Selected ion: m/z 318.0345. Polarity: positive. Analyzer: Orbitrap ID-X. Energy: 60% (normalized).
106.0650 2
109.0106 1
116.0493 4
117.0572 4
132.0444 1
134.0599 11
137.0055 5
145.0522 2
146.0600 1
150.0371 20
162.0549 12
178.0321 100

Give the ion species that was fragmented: [M+H]+. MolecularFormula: C16H12ClNO2S. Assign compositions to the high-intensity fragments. 178.0321 C9H8NOS+, 162.0549 C9H8NO2+, 150.0371 C8H8NS+, 134.0599 C8H8NO+, 117.0572 C8H7N+. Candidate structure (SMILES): Cn1c(=O)c(Sc2ccc(Cl)cc2)c(O)c2ccccc21.
